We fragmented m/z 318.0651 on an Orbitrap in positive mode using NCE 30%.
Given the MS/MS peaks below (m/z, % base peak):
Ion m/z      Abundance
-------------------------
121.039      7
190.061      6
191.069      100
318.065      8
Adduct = [M+H]+
Formula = C15H12ClN3O3
Smiles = CC(Oc1cccc(Cl)c1)c1nc(-c2ccc(=O)[nH]c2)no1
